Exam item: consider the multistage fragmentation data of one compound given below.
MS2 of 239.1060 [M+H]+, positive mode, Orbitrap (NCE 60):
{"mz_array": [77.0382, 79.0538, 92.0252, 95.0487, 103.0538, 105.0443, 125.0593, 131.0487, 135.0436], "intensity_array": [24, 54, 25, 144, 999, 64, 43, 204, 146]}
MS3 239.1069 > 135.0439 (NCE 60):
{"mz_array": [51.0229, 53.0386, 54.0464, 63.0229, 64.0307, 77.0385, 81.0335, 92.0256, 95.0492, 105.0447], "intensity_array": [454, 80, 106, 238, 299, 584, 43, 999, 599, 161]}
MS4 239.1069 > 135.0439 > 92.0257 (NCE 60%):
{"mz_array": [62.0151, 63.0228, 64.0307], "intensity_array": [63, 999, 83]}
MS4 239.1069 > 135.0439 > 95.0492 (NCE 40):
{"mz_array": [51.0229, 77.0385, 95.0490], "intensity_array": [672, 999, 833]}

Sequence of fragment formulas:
C16H15O2+ -(C8H8)-> C8H7O2+ -(C2H3O)-> C6H4O+
C16H15O2+ -(C8H8)-> C8H7O2+ -(C2O)-> C6H7O+
So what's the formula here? C16H14O2
Molecular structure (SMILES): COc1ccc(C(=O)C=Cc2ccccc2)cc1
Compound: 4'-Methoxychalcone
